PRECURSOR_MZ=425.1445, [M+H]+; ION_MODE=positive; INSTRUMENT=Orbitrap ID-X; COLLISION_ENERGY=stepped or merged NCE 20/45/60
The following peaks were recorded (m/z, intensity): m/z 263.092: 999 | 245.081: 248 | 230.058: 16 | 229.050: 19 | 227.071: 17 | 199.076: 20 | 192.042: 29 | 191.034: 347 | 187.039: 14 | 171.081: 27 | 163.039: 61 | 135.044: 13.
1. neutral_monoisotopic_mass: 424.1369
2. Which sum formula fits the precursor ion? C20H25O10+
3. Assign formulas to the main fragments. 263.092 C14H15O5+, 245.081 C14H13O4+, 191.034 C10H7O4+
4. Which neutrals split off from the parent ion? C6H10O5 (an anhydrohexose) to 263.092, C6H12O6 (a hexose) to 245.081
5. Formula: C20H24O10
6. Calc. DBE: 9
7. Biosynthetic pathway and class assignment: Shikimates and Phenylpropanoids / Coumarins
8. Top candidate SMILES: OC1C(CO)OC(Oc2c3c(cc4ccc(=O)oc24)CC(C(C)(C)O)O3)C(O)C1O
9. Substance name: Rutarin
10. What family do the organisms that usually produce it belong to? Rutaceae
